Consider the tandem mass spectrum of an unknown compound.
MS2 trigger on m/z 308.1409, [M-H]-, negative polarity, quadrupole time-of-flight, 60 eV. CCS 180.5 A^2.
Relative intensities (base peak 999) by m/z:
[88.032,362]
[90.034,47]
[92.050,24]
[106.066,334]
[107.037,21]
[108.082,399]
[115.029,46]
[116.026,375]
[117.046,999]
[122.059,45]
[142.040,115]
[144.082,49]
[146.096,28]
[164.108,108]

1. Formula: C18H19N3O2
2. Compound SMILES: n1[nH]c2ccccc2c1C(=O)N1CCCC1c1ccc(CC)o1
